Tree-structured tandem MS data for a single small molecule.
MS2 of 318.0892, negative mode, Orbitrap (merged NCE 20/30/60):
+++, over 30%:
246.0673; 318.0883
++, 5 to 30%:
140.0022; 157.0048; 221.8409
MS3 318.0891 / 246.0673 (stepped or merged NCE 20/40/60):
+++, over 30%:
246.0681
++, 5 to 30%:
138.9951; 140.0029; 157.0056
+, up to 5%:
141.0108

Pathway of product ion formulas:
C17H17ClNO3-, minus C3H4O2 gives C14H13ClNO-
Precursor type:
[M-H]-
Identify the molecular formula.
C17H18ClNO3
Which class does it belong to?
Benzene and substituted derivatives / Benzoic acids and derivatives
Please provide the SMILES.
CCOc1ccc(CNCc2ccc(C(=O)O)cc2)cc1Cl
Name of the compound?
4-{[(3-chloro-4-ethoxybenzyl)amino]methyl}benzoic acid
